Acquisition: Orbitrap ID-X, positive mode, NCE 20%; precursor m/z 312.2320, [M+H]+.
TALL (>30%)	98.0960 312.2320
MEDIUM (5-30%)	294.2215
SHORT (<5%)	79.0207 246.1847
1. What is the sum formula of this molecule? C21H29NO
2. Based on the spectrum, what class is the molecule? Organonitrogen compounds / Amines
3. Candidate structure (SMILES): OC(CCN1CCCCC1)(c1ccccc1)C1CC2C=CC1C2
4. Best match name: biperiden
